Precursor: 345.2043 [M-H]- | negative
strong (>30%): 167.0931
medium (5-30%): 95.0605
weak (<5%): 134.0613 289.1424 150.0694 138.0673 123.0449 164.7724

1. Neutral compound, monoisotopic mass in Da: 346.2117
2. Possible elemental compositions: C17H26N6O2 (-0.4 ppm), C9H28ClFN10O (-1.3 ppm), C12H27ClN10 (+2.0 ppm), C18H35O2PS (+5.9 ppm); 24 CHNOPSFCl formulas within 10 ppm
3. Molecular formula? C17H26N6O2
4. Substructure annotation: amide; piperidine; pyrazole
5. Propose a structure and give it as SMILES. CCc1c(C(=O)N2CCC(c3nc(=O)[nH][nH]3)CC2)cnn1C(C)(C)C
6. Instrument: Bruker timsTOF Pro 2
7. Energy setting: 60 eV
8. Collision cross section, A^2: 205.5
